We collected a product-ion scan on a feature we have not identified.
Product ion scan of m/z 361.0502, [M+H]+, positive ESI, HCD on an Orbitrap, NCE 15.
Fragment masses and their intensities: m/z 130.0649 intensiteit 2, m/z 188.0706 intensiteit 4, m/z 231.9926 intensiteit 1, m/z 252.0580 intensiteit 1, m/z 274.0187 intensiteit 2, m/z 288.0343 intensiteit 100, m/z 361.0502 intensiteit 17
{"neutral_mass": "360.0432", "precursor_ion": "C18H15Cl2N2O2+", "fragments": "288.0343 C16H12Cl2N+, 188.0706 C11H10NO2+", "diagnostic_ions": "130.0649 = indolylmethyl (quinolinium)", "formula": "C18H14Cl2N2O2", "rdbe": "12", "class": "Alkaloids and derivatives > Harmala alkaloids", "groups": "carboxylic acid; secondary amine; benzene ring; indole; aryl chloride", "name": "GNF-Pf-4188", "smiles": "O=C(O)C1Cc2c([nH]c3ccccc23)C(c2ccc(Cl)cc2Cl)N1"}
